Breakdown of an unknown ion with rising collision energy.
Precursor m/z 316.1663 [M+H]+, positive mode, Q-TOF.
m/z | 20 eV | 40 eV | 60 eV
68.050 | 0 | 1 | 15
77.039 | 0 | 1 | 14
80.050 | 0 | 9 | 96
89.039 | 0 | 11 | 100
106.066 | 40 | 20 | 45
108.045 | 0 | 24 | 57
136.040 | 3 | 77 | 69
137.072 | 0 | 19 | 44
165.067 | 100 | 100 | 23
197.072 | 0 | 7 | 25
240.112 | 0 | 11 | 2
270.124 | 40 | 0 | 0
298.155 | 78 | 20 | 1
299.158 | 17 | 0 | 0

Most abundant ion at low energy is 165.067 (C8H9N2O2+); at high energy it is 89.039 (C7H5+).
formula: C17H21N3O3
smiles: CCOCc1ccc(NC(=O)c2c(C)c(C)nn(C)c2=O)cc1
